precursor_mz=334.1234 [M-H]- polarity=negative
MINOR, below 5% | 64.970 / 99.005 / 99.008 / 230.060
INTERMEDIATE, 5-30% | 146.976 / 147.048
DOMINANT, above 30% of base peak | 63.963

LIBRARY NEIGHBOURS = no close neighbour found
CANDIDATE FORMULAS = C16H21N3O3S (+0.9 ppm), C14H23FNO5P (+2.7 ppm), C17H14FN7 (+3.6 ppm), C9H24ClFN5O3P (+5.2 ppm); 57 CHNOPSFCl formulas within 10 ppm
FORMULA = C16H21N3O3S
PRECURSOR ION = C16H20N3O3S-
RDBE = 8
SMILES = O=S(=O)(CC1CCCC1)c1nnc(O)n1CCc1ccccc1
INSTRUMENT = Bruker timsTOF Pro 2
COLLISION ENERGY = 60 eV
CCS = 182.7
